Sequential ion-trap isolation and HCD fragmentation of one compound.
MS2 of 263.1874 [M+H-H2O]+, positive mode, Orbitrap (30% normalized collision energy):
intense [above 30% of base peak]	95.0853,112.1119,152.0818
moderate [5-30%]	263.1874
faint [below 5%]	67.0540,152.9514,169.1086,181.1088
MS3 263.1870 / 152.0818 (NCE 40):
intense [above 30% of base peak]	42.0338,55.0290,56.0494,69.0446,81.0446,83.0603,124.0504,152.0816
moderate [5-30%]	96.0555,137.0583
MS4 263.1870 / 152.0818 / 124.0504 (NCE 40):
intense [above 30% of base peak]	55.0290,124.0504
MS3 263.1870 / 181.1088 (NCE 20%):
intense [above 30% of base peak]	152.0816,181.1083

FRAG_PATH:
C14H23N4O+, minus C7H13N gives C7H10N3O+, minus C2H4 gives C5H6N3O+
C14H23N4O+, minus C6H10 gives C8H13N4O+
1. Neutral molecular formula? C14H24N4O2
2. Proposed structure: CCc1nn(C)cc1NC(=O)NCC1(O)CCCCC1
3. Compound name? 3-(3-ethyl-1-methyl-1H-pyrazol-4-yl)-1-[(1-hydroxycyclohexyl)methyl]urea
